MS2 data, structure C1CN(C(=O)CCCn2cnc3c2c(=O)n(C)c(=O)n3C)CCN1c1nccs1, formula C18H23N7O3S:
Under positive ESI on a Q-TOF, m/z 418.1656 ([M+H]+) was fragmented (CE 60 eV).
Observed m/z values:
mz | 70.029 | 100.022 | 111.002 | 112.076 | 125.017 | 126.037 | 127.033 | 137.071 | 138.025 | 153.049 | 154.047 | 155.045 | 164.082 | 170.075 | 192.077 | 238.101
Rel. Int. | 4 | 6 | 9 | 7 | 4 | 3 | 11 | 7 | 4 | 100 | 22 | 7 | 5 | 3 | 13 | 6
ann | C3H4NO+ | - | C4H3N2S+ | C6H10NO+ | C5H5N2S+ | C6H8NS+ | C5H7N2S+ | C7H9N2O+ | C6H6N2S+ | C7H9N2S+ | - | - | - | C7H12N3S+ | C9H10N3O2+ | C11H16N3OS+
Collision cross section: 182.4
